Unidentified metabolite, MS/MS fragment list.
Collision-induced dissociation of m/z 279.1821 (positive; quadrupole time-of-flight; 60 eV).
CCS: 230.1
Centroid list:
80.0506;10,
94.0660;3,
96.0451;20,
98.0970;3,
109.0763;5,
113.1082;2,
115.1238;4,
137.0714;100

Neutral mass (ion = [M+H]+): 279.1821 - 1.0073 = 278.1748 Da.
Mass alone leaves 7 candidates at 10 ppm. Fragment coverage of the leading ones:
C14H22N4O2 +2.0 ppm, 100%
C11H23FN4O3 -2.1 ppm, 7%
C12H27N2O3P -4.0 ppm, 7%
C13H27ClN2O2 -4.6 ppm, 7%
C9H23ClN8 +5.0 ppm, 7%
m/z 96.0451: C5H6NO+ (C14H22N4O2); unassigned (C9H23ClN8).
Of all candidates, C14H22N4O2 explains the product ions best (+2.0 ppm, RDBE 6).
Formulas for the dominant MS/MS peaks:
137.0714 C7H9N2O+, loss of C7H14N2O
115.1238 C6H15N2+, loss of C8H8N2O2
109.0763 C6H9N2+, loss of C8H14N2O2
98.0970 C6H12N+, loss of C8H11N3O2
96.0451 C5H6NO+, loss of C9H17N3O
94.0660 C6H8N+, loss of C8H15N3O2
80.0506 C5H6N+, loss of C9H17N3O2
Fragment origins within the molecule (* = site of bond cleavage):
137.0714 *Cc1c(C)nc(C)[nH]c1=O
115.1238 *N1CCN(C)CC1C
98.0970 *CCN(C)CC(*)C
Correct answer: Cc1nc(C)c(CC(=O)N2CCN(C)CC2C)c(=O)[nH]1 with formula C14H22N4O2
